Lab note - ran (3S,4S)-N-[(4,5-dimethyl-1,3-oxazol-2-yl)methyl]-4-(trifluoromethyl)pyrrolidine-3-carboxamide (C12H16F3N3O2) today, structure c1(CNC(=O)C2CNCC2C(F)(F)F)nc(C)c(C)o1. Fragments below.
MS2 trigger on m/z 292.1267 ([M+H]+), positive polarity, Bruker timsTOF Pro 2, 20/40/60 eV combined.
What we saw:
HIGH	110.0607 292.1271 [C12H17F3N3O2+]
MID	138.0531 [C5H7F3N+] 166.0482 [C6H7F3NO+] 139.0872 137.0215 [C5H4F3O+] 98.0407 109.0264 [C4H4F3+] 127.0871 [C6H11N2O+] 274.1169 [C12H15F3N3O+] 89.0203 [C4H3F2+]
LOW	263.1004 [C11H14F3N2O2+]
Ion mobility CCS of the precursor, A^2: 161.9
